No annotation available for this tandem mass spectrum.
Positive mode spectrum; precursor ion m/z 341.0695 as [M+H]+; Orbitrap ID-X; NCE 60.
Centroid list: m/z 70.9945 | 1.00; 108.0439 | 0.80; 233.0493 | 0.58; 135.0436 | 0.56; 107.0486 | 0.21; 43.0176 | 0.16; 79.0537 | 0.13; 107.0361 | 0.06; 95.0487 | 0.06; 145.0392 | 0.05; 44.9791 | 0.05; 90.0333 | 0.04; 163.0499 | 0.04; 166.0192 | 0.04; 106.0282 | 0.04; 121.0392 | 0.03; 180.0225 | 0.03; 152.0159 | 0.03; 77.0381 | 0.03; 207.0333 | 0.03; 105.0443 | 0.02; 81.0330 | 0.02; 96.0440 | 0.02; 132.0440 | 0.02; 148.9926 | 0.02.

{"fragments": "233.0493 C10H9N4OS+; 135.0436 C8H7O2+; 107.0486 C7H7O+; 95.0487 C6H7O+; 79.0537 C6H7+; 43.0176 C2H3O+", "formula": "C16H12N4O3S", "smiles": "Cc1occc1-c1nnc2sc(C3COc4ccccc4O3)nn12"}
